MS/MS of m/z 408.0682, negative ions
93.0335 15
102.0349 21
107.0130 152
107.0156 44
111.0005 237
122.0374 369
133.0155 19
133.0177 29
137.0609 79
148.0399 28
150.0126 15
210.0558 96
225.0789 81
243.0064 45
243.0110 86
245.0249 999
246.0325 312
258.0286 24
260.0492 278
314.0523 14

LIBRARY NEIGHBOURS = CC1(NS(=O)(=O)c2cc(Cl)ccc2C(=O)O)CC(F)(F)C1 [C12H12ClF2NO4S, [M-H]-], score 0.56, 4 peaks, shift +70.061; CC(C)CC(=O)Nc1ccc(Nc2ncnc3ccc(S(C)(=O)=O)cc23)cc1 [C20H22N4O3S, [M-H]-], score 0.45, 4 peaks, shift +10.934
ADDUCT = [M-H]-
NEUTRAL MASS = 409.0751
CANDIDATE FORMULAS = C19H20ClNO5S (+1.0 ppm), C20H15F4NO2S (-1.2 ppm), C12H17ClFN7O4S (+4.8 ppm), C14H17F6NO4S (-6.8 ppm); 201 CHNOPSFCl formulas within 10 ppm
FORMULA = C19H20ClNO5S
PRECURSOR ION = C19H19ClNO5S-
FRAGMENTS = 137.0609 C8H9O2-; 111.0005 C6H4Cl-; 107.0156 C3H7O2S-
SMILES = COc1ccc(CNC(=O)C2(S(=O)(=O)c3ccc(Cl)cc3)CC2)cc1OC
INSTRUMENT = Bruker timsTOF Pro 2
COLLISION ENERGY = 60 eV
CCS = 193.1
